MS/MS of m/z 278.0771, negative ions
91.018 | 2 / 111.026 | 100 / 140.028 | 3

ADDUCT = [M-H]-
FORMULA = C13H14FN3OS
SMILES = Fc1ccccc1OCCSc1nnc(C2CC2)[nH]1
NAME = 3-cyclopropyl-5-{[2-(2-fluorophenoxy)ethyl]sulfanyl}-4H-1,2,4-triazole
INSTRUMENT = Bruker timsTOF Pro 2
COLLISION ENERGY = 40 eV
CCS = 164.1
